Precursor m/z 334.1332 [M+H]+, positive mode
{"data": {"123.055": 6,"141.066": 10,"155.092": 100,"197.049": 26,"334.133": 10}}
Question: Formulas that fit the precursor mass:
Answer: C15H19N5O2S (-0.1 ppm), C12H17F2N5O4 (+3.2 ppm), C17H20ClN3O2 (+4.6 ppm), C12H25F2NO3S2 (+4.6 ppm); 29 CHNOPSFCl formulas within 5 ppm
Question: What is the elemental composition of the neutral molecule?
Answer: C15H19N5O2S
Question: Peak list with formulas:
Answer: 197.049 C7H9N4OS+, 155.092 C6H11N4O+, 123.055 C6H7N2O+
Question: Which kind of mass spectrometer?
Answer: Orbitrap ID-X
Question: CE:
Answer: NCE 15
